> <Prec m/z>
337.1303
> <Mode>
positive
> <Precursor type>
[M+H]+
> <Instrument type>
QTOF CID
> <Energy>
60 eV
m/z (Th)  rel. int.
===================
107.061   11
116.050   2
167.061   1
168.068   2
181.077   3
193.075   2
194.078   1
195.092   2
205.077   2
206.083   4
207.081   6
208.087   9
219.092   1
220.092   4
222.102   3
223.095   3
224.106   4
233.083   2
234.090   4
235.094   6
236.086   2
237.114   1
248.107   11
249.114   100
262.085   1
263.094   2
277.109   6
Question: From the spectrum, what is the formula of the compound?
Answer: C18H16N4O3
Question: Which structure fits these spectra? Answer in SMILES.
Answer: n1(C)cc(-c2ccnc(C=Cc3ccc(OCC(=O)O)cc3)n2)cn1
